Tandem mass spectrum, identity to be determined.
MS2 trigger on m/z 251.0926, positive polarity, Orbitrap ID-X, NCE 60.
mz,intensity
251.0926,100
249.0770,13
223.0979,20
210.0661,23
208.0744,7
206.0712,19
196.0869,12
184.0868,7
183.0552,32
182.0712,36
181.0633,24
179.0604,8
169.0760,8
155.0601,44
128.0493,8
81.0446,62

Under [M+H]+, neutral M equals 251.0926 - 1.0073 = 250.0853 Da.
8 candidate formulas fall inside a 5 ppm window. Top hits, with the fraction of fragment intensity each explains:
C10H15FO6 +0.2 ppm, 13%
C14H10N4O -0.5 ppm, 100%
C6H12ClFN8 -1.7 ppm, 61%
C9H10F4N4 +4.7 ppm, 40%
C14H10N4O accounts for m/z 223.0979 as C13H11N4+, something the runner-up C6H12ClFN8 cannot do.
The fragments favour C14H10N4O (-0.5 ppm; RDBE 12).
Breaking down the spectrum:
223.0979 C13H11N4+, loss of carbon monoxide (CO)
210.0661 C12H8N3O+, loss of acetonitrile (C2H3N)
206.0712 C13H8N3+, loss of CH3NO
196.0869 C12H10N3+, loss of C2HNO
184.0868 C11H10N3+, loss of C3HNO
182.0712 C11H8N3+, loss of C3H3NO
181.0633 C11H7N3+, loss of C3H4NO
Candidate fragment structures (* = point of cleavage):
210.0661 *c1[nH]c(=O)c(*)cc1-c1ccc2nccn2c1
So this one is Olprinone, C14H10N4O, with SMILES Cc1[nH]c(=O)c(C#N)cc1-c1ccc2nccn2c1.
What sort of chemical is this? Bipyridines and oligopyridines
